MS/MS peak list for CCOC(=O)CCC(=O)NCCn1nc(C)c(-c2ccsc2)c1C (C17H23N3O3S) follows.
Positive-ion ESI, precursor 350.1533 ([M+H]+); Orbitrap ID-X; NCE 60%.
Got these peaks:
strong (>30%): 44.049 [C2H6N+] 98.060 [C5H8NO+] 126.055 [C6H8NO2+]
medium (5-30%): 55.018 [C3H3O+] 55.054 [C4H7+] 70.065 [C4H8N+] 72.044 [C3H6NO+] 100.039 [C4H6NO2+] 101.023 [C4H5O3+] 172.097 [C8H14NO3+] 179.064 [C9H11N2S+] 205.080 [C11H13N2S+]
weak (<5%): 45.033 [C2H5O+] 73.028 [C3H5O2+] 144.066 [C6H10NO3+]
